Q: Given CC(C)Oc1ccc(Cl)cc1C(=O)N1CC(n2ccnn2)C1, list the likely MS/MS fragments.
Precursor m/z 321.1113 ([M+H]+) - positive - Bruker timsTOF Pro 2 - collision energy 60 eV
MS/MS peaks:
70.040 7
72.984 19
99.000 85
126.995 63
154.990 100
Collision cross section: 172.3
